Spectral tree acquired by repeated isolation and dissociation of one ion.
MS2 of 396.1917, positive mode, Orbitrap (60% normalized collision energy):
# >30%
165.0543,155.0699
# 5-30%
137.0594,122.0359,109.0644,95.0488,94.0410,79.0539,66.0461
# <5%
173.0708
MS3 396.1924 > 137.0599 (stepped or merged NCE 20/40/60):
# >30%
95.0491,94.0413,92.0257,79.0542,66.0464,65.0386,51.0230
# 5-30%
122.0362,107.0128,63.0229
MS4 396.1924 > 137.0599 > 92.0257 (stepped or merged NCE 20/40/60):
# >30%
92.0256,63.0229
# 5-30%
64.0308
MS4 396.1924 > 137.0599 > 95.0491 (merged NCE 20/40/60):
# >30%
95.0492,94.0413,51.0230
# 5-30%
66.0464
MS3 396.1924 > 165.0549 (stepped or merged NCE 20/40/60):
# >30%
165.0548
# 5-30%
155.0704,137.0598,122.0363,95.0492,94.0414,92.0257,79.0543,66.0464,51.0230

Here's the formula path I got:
C22H26N3O4+ -(C14H17N3O2)-> C8H9O2+ -(C2H5O)-> C6H4O+
C22H26N3O4+ -(C14H17N3O2)-> C8H9O2+ -(C2H2O)-> C6H7O+
C22H26N3O4+ -(C13H17N3O)-> C9H9O3+
1. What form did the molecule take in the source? [M+H]+
2. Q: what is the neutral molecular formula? C22H25N3O4
3. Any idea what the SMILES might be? c12ccc(N3CCN(C(=O)c4ccc(OC)c(OC)c4)CC3)cc1CCC(=O)N2
4. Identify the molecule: vesnarinone
